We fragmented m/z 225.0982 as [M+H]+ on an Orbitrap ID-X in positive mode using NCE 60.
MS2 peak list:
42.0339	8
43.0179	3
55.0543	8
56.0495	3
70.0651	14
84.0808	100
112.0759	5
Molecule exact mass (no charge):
224.0909
PRECURSOR_FORMULA:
C9H13N4O3+
Q: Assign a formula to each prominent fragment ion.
84.0808 C5H10N+, 70.0651 C4H8N+, 42.0339 C2H4N+
Fragment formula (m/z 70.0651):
C4H8N+
Loss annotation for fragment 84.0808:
C4H3N3O3
Characteristic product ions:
70.0651 = pyrrolinium (proline/pyrrolidine immonium)
Best-fit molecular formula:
C9H12N4O3
Compute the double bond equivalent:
6
Substructures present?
carboxylic acid; amide; pyrrolidine
SMILES:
O=C(O)c1cn(CC(=O)N2CCCC2)nn1
